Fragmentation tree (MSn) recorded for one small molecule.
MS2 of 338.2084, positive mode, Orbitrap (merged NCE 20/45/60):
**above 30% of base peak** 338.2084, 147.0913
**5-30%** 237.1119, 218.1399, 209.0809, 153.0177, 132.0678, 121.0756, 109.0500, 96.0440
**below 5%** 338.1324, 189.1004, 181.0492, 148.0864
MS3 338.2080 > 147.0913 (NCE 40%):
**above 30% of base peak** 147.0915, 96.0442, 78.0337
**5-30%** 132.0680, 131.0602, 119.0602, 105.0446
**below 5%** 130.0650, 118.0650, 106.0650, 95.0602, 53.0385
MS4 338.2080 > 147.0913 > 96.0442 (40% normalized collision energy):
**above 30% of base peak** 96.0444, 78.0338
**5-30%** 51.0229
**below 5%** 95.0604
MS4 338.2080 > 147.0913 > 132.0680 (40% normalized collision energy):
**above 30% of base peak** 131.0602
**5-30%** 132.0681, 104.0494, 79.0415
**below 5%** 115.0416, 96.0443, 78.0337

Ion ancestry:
C18H24N7+ -(C9H13N5)-> C9H11N2+ -(CH3)-> C8H8N2+
ADDUCT: [M+H]+
FORMULA: C18H23N7
SMILES: CCCc1c(C)nc2ncnn2c1N1CCN(c2ccccn2)CC1
NAME: 1-{5-METHYL-6-PROPYL-[1,2,4]TRIAZOLO[1,5-A]PYRIMIDIN-7-YL}-4-(PYRIDIN-2-YL)PIPERAZINE
